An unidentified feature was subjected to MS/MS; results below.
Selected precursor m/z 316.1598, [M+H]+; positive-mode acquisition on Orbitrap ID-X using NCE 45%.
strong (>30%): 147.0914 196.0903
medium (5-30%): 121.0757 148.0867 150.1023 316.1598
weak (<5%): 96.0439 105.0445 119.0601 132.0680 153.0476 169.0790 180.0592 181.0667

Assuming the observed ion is [M+H]+, M is 316.1598 - 1.0073 = 315.1525 Da.
Only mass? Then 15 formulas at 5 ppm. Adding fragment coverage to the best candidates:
C13H22FN5OS -1.2 ppm, 100%
C16H21N5S +2.4 ppm, 99%
C15H23ClFN3O +3.7 ppm, 100%
C14H23FN3O2P +4.2 ppm, 100%
Tied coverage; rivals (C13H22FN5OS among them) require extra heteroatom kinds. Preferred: C16H21N5S, +2.4 ppm, RDBE 9.
Fragments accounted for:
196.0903 C9H14N3S+, loss of C7H8N2
150.1023 C8H12N3+, loss of C8H10N2S
148.0867 C8H10N3+, loss of C8H12N2S
147.0914 C9H11N2+, loss of C7H11N3S
121.0757 C7H9N2+, loss of C9H13N3S
Assigned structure CSc1nc(C)c(C)c(N2CCN(c3ccccn3)CC2)n1; molecular formula C16H21N5S.
